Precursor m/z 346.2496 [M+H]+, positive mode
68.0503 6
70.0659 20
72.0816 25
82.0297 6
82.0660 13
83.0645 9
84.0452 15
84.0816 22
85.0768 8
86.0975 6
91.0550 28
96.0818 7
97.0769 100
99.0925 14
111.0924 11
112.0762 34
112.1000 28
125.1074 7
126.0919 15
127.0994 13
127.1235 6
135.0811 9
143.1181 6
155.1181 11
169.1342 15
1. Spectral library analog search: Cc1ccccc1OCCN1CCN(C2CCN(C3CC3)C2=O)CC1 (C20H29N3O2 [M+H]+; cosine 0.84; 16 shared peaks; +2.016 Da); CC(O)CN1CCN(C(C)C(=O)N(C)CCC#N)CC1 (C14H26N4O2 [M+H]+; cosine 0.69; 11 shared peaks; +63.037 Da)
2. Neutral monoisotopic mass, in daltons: 345.2416
3. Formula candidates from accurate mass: C13H31N9S (0.0 ppm), C17H32FN3O3 (-1.3 ppm), C20H31N3O2 (+2.0 ppm), C19H36ClNO2 (-3.3 ppm), C17H32F5N (-9.2 ppm); 15 CHNOPSFCl formulas within 10 ppm
4. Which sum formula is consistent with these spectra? C20H31N3O2
5. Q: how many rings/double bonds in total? 7
6. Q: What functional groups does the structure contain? lactam, tertiary amine, benzene ring, piperazine
7. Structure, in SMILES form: c1ccc(C)c(OCCN2CCN(C3CCN(C(C)C)C3=O)CC2)c1
8. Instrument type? Bruker timsTOF Pro 2
9. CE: 60 eV
10. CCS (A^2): 184.2
